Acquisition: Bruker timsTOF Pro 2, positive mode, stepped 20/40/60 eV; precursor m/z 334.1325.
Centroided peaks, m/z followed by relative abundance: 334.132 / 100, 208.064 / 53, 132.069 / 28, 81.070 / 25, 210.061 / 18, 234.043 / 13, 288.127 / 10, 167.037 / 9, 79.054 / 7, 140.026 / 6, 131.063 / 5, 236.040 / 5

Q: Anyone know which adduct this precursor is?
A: [M+H]+
Q: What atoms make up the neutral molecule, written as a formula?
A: C17H20ClN3O2
Q: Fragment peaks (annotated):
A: 288.127 C16H19ClN3+, 234.043 C11H9ClN3O+, 208.064 C10H11ClN3+, 81.070 C6H9+, 79.054 C6H7+
Q: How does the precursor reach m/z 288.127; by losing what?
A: CH2O2
Q: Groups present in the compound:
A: amide; benzene ring; pyrazole; aryl chloride
Q: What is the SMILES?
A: Cc1cc(NC(=O)C2CCC(C)(C)O2)n(-c2ccc(Cl)cc2)n1
